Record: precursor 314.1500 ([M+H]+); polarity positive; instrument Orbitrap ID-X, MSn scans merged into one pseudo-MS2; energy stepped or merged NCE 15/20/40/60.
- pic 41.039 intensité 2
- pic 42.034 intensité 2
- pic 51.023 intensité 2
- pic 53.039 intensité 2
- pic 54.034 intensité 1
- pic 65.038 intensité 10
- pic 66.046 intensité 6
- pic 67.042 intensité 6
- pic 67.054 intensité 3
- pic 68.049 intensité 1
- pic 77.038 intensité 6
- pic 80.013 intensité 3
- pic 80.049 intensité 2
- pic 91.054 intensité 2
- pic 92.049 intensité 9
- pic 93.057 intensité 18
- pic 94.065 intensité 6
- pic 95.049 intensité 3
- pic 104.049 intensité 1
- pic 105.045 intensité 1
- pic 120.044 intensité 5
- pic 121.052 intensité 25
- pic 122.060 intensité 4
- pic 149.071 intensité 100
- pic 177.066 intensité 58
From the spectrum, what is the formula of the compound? C17H19N3O3. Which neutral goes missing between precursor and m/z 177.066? C8H11NO. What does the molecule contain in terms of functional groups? amide, benzene ring. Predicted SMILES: CCOc1ccccc1NC(=O)Cn1nc(C2CC2)ccc1=O.
